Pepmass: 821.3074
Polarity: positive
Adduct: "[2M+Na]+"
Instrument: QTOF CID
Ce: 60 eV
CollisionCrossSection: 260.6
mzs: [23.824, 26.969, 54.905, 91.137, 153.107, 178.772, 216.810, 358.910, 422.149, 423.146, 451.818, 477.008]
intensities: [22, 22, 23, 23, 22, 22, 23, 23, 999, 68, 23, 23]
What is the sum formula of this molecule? C19H22ClN7O.
